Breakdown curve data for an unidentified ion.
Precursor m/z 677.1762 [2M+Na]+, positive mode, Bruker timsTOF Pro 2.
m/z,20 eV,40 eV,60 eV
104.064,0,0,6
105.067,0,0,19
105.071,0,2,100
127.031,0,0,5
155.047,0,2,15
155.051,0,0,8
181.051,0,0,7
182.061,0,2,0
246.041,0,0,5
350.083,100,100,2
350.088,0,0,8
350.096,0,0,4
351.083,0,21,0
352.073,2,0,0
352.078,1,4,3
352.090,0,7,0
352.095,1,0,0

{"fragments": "105.071 C8H9+", "formula": "C18H17NO3S", "smiles": "c1ccc(-c2cc(CS(=O)(=O)Cc3ccc(C)cc3)no2)cc1", "name": "3-{[(4-methylphenyl)methanesulfonyl]methyl}-5-phenyl-1,2-oxazole"}
